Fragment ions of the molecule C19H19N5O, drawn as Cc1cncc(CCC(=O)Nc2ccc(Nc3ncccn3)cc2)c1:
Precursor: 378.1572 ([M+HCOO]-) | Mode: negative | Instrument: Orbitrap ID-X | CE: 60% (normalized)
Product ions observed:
strong (>30%): 44.9977
medium (5-30%): 211.0618 [C11H7N4O-] 185.0825 [C10H9N4-] 118.0657 [C8H8N-] 41.9980 [CNO-]
weak (<5%): 287.1302 184.0750 [C10H8N4-] 120.0814 [C8H10N-] 107.0608 [C6H7N2-]
